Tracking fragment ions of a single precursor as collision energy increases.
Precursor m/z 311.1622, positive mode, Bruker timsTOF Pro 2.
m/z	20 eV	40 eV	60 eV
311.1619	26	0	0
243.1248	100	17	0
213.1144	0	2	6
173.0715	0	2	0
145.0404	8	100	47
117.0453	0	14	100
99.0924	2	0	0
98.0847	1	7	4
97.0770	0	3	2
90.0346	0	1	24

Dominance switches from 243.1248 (C13H15N4O+) to 117.0453 (C7H5N2+) across the collision energy range.
1. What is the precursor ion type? [M+H]+
2. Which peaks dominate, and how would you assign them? 243.1248 C13H15N4O+; 145.0404 C8H5N2O+; 117.0453 C7H5N2+
3. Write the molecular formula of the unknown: C16H18N6O
4. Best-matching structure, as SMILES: c1ncc2cc(C(=O)N3CCN(C)C(c4ncc[nH]4)C3)ccn12
